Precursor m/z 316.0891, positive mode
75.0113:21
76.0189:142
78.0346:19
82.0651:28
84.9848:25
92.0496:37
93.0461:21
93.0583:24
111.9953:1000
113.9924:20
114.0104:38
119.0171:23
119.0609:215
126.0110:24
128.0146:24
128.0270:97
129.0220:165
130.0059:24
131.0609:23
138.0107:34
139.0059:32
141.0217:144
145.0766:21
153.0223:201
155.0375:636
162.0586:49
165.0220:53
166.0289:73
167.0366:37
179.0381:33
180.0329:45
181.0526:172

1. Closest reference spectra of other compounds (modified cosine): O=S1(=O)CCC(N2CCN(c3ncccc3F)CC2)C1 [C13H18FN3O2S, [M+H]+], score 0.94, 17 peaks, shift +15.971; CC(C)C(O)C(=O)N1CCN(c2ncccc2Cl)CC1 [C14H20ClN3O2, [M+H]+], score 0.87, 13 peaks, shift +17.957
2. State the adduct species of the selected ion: [M+H]+
3. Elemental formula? C13H18ClN3O2S
4. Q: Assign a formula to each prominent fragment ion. 155.0375 C7H8ClN2+; 119.0609 C7H7N2+; 111.9953 C5H3ClN+
5. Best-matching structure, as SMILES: O=S1(=O)CCC(N2CCN(c3ccc(Cl)cn3)CC2)C1
6. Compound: 3-[4-(5-chloropyridin-2-yl)piperazin-1-yl]-1lambda6-thiolane-1,1-dione
7. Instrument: Bruker timsTOF Pro 2
8. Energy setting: 60 eV
9. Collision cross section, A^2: 167.5
